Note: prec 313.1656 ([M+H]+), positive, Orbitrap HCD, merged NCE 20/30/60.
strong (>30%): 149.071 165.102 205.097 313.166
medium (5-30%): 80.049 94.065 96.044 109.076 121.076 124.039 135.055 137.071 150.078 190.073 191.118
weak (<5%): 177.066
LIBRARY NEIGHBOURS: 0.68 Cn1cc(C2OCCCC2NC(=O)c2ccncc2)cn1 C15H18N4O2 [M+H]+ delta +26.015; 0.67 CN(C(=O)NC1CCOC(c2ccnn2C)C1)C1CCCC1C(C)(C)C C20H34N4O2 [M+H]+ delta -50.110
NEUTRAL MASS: 312.1586
FORMULA: C17H20N4O2
FRAGMENTS: 205.097 C11H13N2O2+; 165.102 C9H13N2O+; 149.071 C8H9N2O+
SMILES: COc1cnc2c(c1)CCCN2C(=O)C1CC1c1ccnn1C
